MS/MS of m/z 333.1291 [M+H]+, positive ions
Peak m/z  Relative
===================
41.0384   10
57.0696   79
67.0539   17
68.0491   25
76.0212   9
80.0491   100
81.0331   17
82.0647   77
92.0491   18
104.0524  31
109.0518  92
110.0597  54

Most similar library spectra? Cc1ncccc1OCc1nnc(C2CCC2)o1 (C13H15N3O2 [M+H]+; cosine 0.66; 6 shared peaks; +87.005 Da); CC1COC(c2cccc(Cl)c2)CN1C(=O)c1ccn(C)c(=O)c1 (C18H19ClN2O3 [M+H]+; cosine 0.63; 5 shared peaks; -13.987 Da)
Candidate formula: C14H24N2O3S2
Which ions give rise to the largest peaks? 110.0597 C6H8NO+; 109.0518 C6H7NO+; 82.0647 C5H8N+; 80.0491 C5H6N+; 57.0696 C4H9+
Neutral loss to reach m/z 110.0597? C8H17NO2S2
Annotation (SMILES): CC(C)CS(=O)(=O)NCC(c1ccoc1)N1CCSCC1
MS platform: Orbitrap ID-X
CE: 60% (normalized)
